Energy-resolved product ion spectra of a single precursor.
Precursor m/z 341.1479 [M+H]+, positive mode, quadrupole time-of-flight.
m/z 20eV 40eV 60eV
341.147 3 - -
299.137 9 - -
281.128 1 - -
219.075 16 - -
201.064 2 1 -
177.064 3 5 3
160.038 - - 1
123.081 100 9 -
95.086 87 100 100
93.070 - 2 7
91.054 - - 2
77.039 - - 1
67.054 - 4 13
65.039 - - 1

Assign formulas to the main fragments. 219.075 C9H10F3N2O+; 95.086 C7H11+; 67.054 C5H7+
Which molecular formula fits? C17H19F3N2O2
Deduced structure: CC(=O)Nc1ccc(C(F)(F)F)cc1NC(=O)C1CC2CCC1C2
